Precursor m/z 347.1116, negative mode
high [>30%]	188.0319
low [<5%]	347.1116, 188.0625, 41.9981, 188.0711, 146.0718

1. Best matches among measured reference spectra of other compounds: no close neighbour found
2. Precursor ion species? [M-H]-
3. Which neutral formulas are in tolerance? C11H25FN2O5S2 (0.0 ppm), C16H26Cl2N2S (-1.4 ppm), C17H15F3N4O (-2.6 ppm), C12H21N4O6P (-2.9 ppm), C11H20ClF3N4O3 (+3.7 ppm); 45 CHNOPSFCl formulas within 5 ppm
4. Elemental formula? C17H15F3N4O
5. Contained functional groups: amide; benzene ring; pyridine; imidazole; trifluoromethyl
6. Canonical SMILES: Cn1c(CCNC(=O)c2ccc(C(F)(F)F)cc2)nc2cccnc21
7. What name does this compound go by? N-(2-{3-METHYL-3H-IMIDAZO[4,5-B]PYRIDIN-2-YL}ETHYL)-4-(TRIFLUOROMETHYL)BENZAMIDE
8. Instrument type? Orbitrap ID-X
9. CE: NCE 15
